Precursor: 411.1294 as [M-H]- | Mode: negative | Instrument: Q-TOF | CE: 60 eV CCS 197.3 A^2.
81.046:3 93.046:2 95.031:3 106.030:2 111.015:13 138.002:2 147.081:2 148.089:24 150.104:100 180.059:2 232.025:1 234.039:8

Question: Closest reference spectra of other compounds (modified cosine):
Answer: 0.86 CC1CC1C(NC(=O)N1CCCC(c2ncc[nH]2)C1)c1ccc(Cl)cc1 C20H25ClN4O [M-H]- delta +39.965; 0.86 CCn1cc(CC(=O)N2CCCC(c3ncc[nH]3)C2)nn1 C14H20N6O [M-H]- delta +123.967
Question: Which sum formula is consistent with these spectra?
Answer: C21H21FN4O2S
Question: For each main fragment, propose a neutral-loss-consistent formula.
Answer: 234.039 C12H9FNOS-; 150.104 C8H12N3-; 95.031 C6H4F-; 81.046 C4H5N2-
Question: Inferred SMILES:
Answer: Cc1cc(NC(=O)c2cccc(F)c2)sc1C(=O)N1CCCC(c2ncc[nH]2)C1
